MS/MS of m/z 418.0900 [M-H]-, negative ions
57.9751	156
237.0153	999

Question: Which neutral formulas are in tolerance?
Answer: C19H21N3O4S2 (-0.2 ppm), C11H21Cl2F2N9S (-3.1 ppm), C15H22Cl2F3N3O3 (-4.2 ppm); 108 CHNOPSFCl formulas within 5 ppm
Question: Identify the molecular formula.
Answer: C19H21N3O4S2
Question: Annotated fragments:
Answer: 237.0153 C10H9N2OS2-, 57.9751 CNS-
Question: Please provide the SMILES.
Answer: COc1cccc(OC)c1C(=O)NC(=S)Nc1sc2c(c1C(N)=O)CCCC2
Question: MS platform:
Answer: Orbitrap ID-X
Question: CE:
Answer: 20% (normalized)
